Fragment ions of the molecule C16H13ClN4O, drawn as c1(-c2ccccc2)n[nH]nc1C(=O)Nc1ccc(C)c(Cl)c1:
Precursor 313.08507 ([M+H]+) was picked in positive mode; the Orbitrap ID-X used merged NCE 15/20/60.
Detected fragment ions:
high, >30%: 89.03840 [C7H5+] 172.05045 [C9H6N3O+] 285.07924 313.08538 [C16H14ClN4O+]
mid, 5-30%: 91.05405 [C7H7+] 104.04929 [C7H6N+] 116.04929 [C8H6N+] 190.06126 204.08072 249.10236 250.11022 268.05265
